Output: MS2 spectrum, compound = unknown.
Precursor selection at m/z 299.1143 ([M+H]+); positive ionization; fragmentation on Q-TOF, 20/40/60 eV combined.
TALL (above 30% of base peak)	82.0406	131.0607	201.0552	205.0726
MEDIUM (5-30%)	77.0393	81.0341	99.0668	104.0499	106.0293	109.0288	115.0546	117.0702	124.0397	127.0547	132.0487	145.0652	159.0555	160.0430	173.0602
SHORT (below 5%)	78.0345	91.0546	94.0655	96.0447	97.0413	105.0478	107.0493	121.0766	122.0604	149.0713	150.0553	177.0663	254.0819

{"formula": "C15H14N4O3", "groups": "amide, benzene ring, furan", "smiles": "O=C(NCc1c[nH]nn1)c1occc1COc1ccccc1", "name": "3-(phenoxymethyl)-N-[(1H-1,2,3-triazol-4-yl)methyl]furan-2-carboxamide"}
